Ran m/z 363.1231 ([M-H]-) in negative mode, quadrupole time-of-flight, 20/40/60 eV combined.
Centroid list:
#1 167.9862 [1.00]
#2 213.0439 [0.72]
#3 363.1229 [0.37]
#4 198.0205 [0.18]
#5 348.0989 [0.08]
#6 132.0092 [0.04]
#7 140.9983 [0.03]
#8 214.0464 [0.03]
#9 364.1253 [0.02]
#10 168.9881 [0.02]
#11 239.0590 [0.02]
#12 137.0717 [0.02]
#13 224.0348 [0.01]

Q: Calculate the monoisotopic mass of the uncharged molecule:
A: 364.1302
Q: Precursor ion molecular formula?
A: C17H20ClN4O3-
Q: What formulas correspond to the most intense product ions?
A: 348.0989 C16H17ClN4O3-; 213.0439 C9H10ClN2O2-; 167.9862 C7H3ClNO2-
Q: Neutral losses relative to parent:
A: CH3 (a methyl radical) to 348.0989
Q: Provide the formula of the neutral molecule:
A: C17H21ClN4O3
Q: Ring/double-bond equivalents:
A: 9
Q: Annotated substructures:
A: amide, methoxy, tertiary amine, benzene ring, piperidine, aryl chloride
Q: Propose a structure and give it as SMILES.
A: COc1ccc(NC(=O)CN2CCCC(c3nc(C)no3)C2)cc1Cl
